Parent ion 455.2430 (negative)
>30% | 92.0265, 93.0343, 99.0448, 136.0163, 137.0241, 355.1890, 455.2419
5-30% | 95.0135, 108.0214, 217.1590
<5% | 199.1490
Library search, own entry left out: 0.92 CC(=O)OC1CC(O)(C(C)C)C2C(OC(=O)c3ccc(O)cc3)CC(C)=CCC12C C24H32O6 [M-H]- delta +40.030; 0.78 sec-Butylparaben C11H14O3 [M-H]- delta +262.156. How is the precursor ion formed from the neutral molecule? [M-H]-. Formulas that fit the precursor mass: C19H39F2N4O2PS (+0.7 ppm), C27H36O6 (-2.0 ppm), C19H38ClFN4O5 (-2.6 ppm); 59 CHNOPSFCl formulas within 5 ppm. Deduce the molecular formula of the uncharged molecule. C27H36O6. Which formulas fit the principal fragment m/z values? 355.1890 C22H27O4-, 217.1590 C15H21O-, 137.0241 C7H5O3-, 136.0163 C7H4O3-, 99.0448 C5H7O2-, 95.0135 C5H3O2-, 93.0343 C6H5O-, 92.0265 C6H4O-. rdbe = 10. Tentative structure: CC=C(C)C(=O)OC1C=C(C)CC(OC(=O)c2ccc(O)cc2)C2C1(C)CCC2(O)C(C)C. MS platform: Orbitrap ID-X. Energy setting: stepped or merged NCE 20/45/60.
